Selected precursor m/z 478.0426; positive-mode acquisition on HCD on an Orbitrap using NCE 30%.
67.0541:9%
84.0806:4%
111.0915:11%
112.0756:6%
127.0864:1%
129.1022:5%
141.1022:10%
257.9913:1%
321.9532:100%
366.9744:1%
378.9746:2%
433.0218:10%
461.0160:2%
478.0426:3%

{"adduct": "[M+H]+", "neutral_mass": "477.0358", "formula": "C20H20BrN3O4S", "neutral_losses": "CH3NO (formamide (or NH3 + CO)) to 433.0218", "smiles": "NC(=O)C1CCN(C(=O)CN2c3ccc(Br)cc3-c3ccccc3S2(=O)=O)CC1", "name": "1-[(9-BROMO-5,5-DIOXIDO-6H-DIBENZO[C,E][1,2]THIAZIN-6-YL)ACETYL]-4-PIPERIDINECARBOXAMIDE"}
